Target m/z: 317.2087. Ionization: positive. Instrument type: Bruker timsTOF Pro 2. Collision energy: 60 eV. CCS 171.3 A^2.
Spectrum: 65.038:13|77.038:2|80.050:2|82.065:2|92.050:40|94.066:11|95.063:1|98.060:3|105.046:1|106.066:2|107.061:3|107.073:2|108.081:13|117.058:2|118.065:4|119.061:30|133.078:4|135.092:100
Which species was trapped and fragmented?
[M+H]+
Q: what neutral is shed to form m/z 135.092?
C8H14N4O
Elemental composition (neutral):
C16H24N6O
Does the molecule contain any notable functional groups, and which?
tertiary amine, aniline nitrogen, pyridine, morpholine
Annotation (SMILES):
CCn1cnnc1C1CN(Cc2cnccc2N(C)C)CCO1
